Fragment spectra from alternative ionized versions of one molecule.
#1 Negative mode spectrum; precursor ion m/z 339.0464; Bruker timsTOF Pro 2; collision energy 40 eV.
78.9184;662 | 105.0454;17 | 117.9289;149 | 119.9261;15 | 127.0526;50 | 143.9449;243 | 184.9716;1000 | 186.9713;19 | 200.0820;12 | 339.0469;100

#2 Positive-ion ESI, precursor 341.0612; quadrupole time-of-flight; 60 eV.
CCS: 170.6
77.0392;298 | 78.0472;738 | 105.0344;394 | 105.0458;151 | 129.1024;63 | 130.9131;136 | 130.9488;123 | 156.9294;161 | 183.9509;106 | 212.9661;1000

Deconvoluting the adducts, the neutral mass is 340.0537 from 339.0464 as [M-H]-, 340.0539 from 341.0612 as [M+H]+.
1. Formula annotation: C13H17BrN4O2
2. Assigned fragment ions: from the [M+H]+ precursor, 212.9661 C7H6BrN2O+, 183.9509 C5H3BrN3+, 105.0458 C6H5N2+, 78.0472 C6H6+, 77.0392 C6H5+
3. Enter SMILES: O=C(c1[nH]nc(C2CC2)c1Br)N1CCOC2CNCC21
